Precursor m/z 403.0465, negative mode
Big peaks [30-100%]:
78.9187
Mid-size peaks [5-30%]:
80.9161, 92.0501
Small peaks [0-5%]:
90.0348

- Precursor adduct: [M-H]-
- Calc. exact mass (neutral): 404.0536
- Top-ranked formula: C19H18BrFN2O2
- Assigned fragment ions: 92.0501 C6H6N-; 78.9187 Br-
- Inferred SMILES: O=C(Nc1ccccc1)C1CCN(C(=O)c2cc(F)ccc2Br)CC1
- Instrument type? Bruker timsTOF Pro 2
- Energy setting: 60 eV
- CCS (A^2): 189.8
